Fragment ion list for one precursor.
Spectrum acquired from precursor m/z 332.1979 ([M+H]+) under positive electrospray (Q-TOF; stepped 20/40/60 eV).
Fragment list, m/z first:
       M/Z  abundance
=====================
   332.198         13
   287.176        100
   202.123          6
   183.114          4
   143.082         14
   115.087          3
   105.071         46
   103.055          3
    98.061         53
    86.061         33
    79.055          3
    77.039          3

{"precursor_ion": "C18H26N3O3+", "fragments": "287.176 C17H23N2O2+; 202.123 C13H16NO+; 183.114 C9H15N2O2+; 143.082 C6H11N2O2+; 105.071 C8H9+; 98.061 C5H8NO+; 86.061 C4H8NO+; 79.055 C6H7+", "formula": "C18H25N3O3", "smiles": "Cc1ccc(CN(C(=O)CN2CCOCC2C(N)=O)C2CC2)cc1"}
